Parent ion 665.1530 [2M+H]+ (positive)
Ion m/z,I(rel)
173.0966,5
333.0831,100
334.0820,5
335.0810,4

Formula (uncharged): C15H13FN4O2S
Can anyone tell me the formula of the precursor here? C30H27F2N8O4S2+
Annotated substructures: aniline nitrogen; sulfonamide; benzene ring; pyridine; imidazole; aryl fluoride
Write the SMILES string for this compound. N(c1cccc(-c2nccn2C)c1)S(=O)(=O)c1cncc(F)c1
Instrument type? Bruker timsTOF Pro 2
Which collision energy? 40 eV
CCS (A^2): 238.4
